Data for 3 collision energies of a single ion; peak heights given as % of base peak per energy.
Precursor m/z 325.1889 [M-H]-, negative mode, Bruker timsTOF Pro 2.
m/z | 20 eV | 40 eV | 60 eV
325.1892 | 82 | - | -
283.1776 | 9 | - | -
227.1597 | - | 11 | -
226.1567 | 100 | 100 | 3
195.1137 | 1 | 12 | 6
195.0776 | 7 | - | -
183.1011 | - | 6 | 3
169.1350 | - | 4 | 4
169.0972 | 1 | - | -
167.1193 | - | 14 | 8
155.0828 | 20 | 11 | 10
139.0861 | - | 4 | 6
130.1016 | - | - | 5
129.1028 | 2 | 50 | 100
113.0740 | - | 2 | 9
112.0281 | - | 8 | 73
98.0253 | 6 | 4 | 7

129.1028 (C6H13N2O-) becomes the base peak at high energy, while 226.1567 (C11H20N3O2-) holds that role at low energy.
fragments: 226.1567 C11H20N3O2-, 195.1137 C10H15N2O2-, 167.1193 C9H15N2O-, 155.0828 C7H11N2O2-, 129.1028 C6H13N2O-, 112.0281 C4H4N2O2-
formula: C15H26N4O4
smiles: CNC(=O)C(NC(=O)C1CCCN1C(=O)CNC(C)=O)C(C)C
name: (2S)-2-{[1-(2-acetamidoacetyl)pyrrolidin-2-yl]formamido}-N,3-dimethylbutanamide
